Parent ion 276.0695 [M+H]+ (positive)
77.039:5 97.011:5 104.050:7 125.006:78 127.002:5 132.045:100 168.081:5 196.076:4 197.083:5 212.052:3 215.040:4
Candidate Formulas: C6H15ClFN5O2S (+1.2 ppm), C14H13NO3S (+2.2 ppm), C9H14ClN5OS (+5.3 ppm), C11H11F2NO5 (+6.2 ppm), C10H13NO8 (-6.9 ppm); 32 CHNOPSFCl formulas within 10 ppm
Formula: C14H13NO3S
Fragments: 215.040 C12H9NOS+; 132.045 C8H6NO+; 125.006 C6H5OS+; 104.050 C7H6N+; 97.011 C5H5S+; 77.039 C6H5+
Smiles: c1(CC(=O)O)cccc(NC(=O)c2ccc(C)s2)c1
Instrument: Bruker timsTOF Pro 2
Collision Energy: 40 eV
Ccs: 160.3
